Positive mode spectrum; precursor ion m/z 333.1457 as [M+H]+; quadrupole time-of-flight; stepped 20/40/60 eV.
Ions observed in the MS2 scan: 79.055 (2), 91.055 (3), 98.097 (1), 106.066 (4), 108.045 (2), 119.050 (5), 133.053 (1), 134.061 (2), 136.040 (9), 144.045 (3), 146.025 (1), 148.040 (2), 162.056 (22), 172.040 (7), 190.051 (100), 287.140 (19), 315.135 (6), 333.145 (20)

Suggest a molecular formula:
C17H20N2O5
Groups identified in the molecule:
carboxylic acid, amide, lactam, benzene ring, piperidine
Canonical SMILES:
CC1Oc2c(cccc2C(=O)N2CCCC(C)(C(=O)O)C2)NC1=O
